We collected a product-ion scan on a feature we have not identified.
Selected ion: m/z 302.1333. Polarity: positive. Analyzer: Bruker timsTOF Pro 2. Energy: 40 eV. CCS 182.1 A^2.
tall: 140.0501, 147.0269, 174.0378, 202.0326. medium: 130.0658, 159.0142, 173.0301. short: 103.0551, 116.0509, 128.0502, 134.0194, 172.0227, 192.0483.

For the [M+H]+ case the neutral comes to 302.1333 - 1.0073 = 301.1260 Da.
At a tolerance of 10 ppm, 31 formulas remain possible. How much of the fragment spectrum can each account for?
C10H18F3N3O4 +3.6 ppm, 77%
C16H19N3OS +3.8 ppm, 100%
C8H23N5O3S2 +6.0 ppm, 77%
Chosen: C16H19N3OS. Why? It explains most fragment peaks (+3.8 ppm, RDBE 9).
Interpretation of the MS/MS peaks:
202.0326 C11H8NOS+, loss of C5H12N2
174.0378 C10H8NS+, loss of C6H12N2O
173.0301 C10H7NS+, loss of C6H13N2O
159.0142 C9H5NS+, loss of C7H15N2O
Interpreted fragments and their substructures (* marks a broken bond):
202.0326 *C(=O)c1ccc(-c2ccsc2)nc1C
174.0378 *c1ccc(-c2ccsc2)nc1C
173.0301 *c1ccc(-c2ccsc2)nc1C
159.0142 *c1ccc(-c2ccsc2)nc1*
Match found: C16H19N3OS / Cc1nc(-c2ccsc2)ccc1C(=O)N1CCN(C)CC1
Caveat: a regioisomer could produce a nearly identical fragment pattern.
